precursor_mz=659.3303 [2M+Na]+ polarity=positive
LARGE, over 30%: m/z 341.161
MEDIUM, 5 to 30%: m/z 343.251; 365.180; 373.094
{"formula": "C16H22N4O3", "instrument": "Bruker timsTOF Pro 2", "collision_energy": "stepped 20/40/60 eV", "ccs": "244.8"}
